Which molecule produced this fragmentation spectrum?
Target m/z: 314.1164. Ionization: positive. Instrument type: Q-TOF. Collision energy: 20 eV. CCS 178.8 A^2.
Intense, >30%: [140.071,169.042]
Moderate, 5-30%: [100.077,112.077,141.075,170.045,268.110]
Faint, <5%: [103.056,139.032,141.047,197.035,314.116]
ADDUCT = [M+H]+
FORMULA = C15H20ClNO4
GROUPS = carboxylic acid; amide; benzene ring; aryl chloride
SMILES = Cc1cc(OCC(=O)NC(C)CCC(=O)O)cc(C)c1Cl
NAME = 4-[2-(4-chloro-3,5-dimethylphenoxy)acetamido]pentanoic acid
